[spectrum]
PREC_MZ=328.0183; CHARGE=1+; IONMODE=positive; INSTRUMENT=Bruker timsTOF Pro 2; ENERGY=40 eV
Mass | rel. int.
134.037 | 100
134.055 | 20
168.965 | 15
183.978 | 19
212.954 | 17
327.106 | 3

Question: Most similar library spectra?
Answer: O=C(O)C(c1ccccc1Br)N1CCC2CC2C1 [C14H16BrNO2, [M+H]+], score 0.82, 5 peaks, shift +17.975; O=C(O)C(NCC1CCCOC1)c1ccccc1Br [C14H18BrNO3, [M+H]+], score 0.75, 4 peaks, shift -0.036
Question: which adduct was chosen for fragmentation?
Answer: [M+H]+
Question: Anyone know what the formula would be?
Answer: C13H14BrNO4
Question: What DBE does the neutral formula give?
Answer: 7
Question: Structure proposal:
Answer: O=C(NC(C(=O)O)c1ccccc1Br)C1CCOC1
Question: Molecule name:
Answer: 2-(2-bromophenyl)-2-[(oxolan-3-yl)formamido]acetic acid
